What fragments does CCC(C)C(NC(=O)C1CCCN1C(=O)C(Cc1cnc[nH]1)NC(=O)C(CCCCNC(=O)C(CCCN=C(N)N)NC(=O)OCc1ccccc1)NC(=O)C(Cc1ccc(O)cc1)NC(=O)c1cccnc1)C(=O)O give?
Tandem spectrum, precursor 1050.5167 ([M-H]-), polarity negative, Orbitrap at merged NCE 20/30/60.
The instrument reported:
156.0777   100 / 429.1991   48 / 183.1501   40 [C10H19N2O-] / 284.1028   33 [C15H14N3O3-] / 942.4566   33 [C45H60N13O10-] / 227.1397   31 [C11H19N2O3-] / 364.1974   30 / 121.0405   25 [C6H5N2O-] / 119.0500   24 [C8H7O-] / 162.0558   22 / 178.0620   21 / 130.0872   20 [C6H12NO2-] / 1050.5159   20 [C52H68N13O11-] / 153.0669   19 / 161.0354   18 / 93.0455   17 [C5H5N2-] / 455.2044   16 / 198.0993   16 / 99.0195   14 / 110.0721   13
